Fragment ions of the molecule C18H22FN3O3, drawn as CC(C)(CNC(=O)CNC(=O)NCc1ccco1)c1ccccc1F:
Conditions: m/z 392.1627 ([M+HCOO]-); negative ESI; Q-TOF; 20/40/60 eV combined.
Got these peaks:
146.0979 [1.00] "C10H12N-"; 179.0465 [0.43] "C8H7N2O3-"; 203.1193 [0.30] "C12H15N2O-"; 223.1255 [0.22] "C12H16FN2O-";
326.1512 [0.09] "C18H20N3O3-"; 346.1585 [0.51] "C18H21FN3O3-"
Collision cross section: 189.2
